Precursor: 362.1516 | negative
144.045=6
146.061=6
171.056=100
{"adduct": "[M-H]-", "formula": "C21H21N3O3", "groups": "amide; methoxy; benzene ring; pyrimidine", "smiles": "COc1ccc2c(c1)CN(C(=O)CCc1nc3ccccc3c(=O)[nH]1)CC2", "instrument": "Bruker timsTOF Pro 2", "collision_energy": "60 eV", "ccs": "185.1"}
